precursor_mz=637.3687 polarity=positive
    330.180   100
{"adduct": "[2M+Na]+", "formula": "C16H25N3O3", "instrument": "Bruker timsTOF Pro 2", "collision_energy": "40 eV", "ccs": "278.8"}
